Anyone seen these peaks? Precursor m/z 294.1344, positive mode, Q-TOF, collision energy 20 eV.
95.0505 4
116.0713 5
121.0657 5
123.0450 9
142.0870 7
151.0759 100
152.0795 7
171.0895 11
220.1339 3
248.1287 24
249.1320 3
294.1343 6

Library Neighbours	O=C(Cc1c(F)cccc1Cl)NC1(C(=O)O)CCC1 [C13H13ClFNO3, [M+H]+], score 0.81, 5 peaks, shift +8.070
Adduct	[M+H]+
Candidate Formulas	C16H23NS2 (-0.2 ppm), C15H19NO5 (+2.7 ppm), C8H17ClFN9 (-2.8 ppm), C13H21F2NO2S (+3.5 ppm); 23 CHNOPSFCl formulas within 10 ppm
Formula	C15H19NO5
Fragments	248.1287 C14H18NO3+, 171.0895 C8H13NO3+, 151.0759 C9H11O2+, 142.0870 C7H12NO2+, 123.0450 C7H7O2+
Smiles	COc1ccccc1OC(C)C(=O)NC(C(=O)O)C1CC1
